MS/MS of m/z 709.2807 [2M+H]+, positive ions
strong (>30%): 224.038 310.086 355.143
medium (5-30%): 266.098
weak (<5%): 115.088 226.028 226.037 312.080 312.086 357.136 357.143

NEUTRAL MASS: 354.1362
FORMULA: C15H22N4O4S
SMILES: C=CCNS(=O)(=O)c1cccc(C(=O)NCCNC(=O)N(C)C)c1
INSTRUMENT: Bruker timsTOF Pro 2
COLLISION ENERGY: 40 eV
CCS: 250.2
